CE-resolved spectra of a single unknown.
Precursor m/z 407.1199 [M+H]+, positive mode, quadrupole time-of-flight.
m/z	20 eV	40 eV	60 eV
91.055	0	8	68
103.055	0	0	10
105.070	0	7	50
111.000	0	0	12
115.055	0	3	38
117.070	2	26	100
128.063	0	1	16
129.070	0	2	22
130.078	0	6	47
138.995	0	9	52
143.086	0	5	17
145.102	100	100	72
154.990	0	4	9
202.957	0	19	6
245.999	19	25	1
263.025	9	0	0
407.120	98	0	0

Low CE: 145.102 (C11H13+) most intense. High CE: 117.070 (C9H9+) most intense.
1. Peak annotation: 245.999 C9H9ClNO3S+, 202.957 C7H4ClO3S+, 145.102 C11H13+, 143.086 C11H11+, 138.995 C7H4ClO+, 130.078 C10H10+, 129.070 C10H9+, 128.063 C10H8+
2. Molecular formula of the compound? C20H23ClN2O3S
3. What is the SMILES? CN(C)S(=O)(=O)c1ccc(Cl)c(C(=O)NCC2CCCc3ccccc32)c1
